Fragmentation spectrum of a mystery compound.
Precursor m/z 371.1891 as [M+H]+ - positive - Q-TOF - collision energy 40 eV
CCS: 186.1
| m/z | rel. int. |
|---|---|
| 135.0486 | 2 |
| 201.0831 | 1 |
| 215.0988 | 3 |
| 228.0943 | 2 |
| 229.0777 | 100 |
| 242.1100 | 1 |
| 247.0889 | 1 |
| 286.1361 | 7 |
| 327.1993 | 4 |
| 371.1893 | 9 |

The [M+H]+ assignment implies a neutral mass of 371.1891 - 1.0073 = 370.1818 Da.
Mass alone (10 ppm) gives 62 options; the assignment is C20H23FN4O2, error +3.6 ppm, RDBE 11.
Consistent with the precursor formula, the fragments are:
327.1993 C19H24FN4+, loss of CO2
286.1361 C16H17FN3O+, loss of C4H7NO
229.0777 C13H10FN2O+, loss of C7H14N2O
Fragmentation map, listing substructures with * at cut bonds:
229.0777 *C(=O)c1nn(-c2ccccc2F)c2c1CCC2
ID: C1(=O)CN(C(=O)c2nn(-c3ccccc3F)c3c2CCC3)CCCN1CC  FORMULA: C20H23FN4O2
